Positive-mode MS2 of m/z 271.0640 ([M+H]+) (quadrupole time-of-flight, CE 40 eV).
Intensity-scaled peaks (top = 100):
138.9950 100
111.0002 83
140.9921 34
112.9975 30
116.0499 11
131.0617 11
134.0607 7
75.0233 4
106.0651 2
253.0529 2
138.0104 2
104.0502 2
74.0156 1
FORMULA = C15H11ClN2O
RDBE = 11
SMILES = O=C(Nc1ccc2[nH]ccc2c1)c1cccc(Cl)c1
NAME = 3-chloro-N-(1H-indol-5-yl)benzamide
